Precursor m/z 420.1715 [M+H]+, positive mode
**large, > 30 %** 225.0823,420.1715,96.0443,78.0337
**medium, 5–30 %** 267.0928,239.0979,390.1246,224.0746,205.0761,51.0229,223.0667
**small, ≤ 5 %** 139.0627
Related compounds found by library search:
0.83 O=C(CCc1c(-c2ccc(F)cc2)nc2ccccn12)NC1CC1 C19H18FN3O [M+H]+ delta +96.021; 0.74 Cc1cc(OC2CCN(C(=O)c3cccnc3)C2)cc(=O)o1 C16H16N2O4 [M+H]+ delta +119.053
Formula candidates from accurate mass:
C24H22FN3O3 (-0.7 ppm), C19H25F4N3OS (-2.9 ppm), C19H31ClNO5P (+3.3 ppm), C18H33Cl2F2NOS (+3.4 ppm), C16H35ClNO5PS (-4.7 ppm); 71 CHNOPSFCl formulas within 5 ppm
What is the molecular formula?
C24H22FN3O3
Propose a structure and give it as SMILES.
COc1ccc(OC)c(NC(=O)CCc2c(-c3ccc(F)cc3)nc3ccccn23)c1
Instrument:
Orbitrap ID-X, MSn scans merged into one pseudo-MS2
CE:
stepped or merged NCE 20/40/45/60
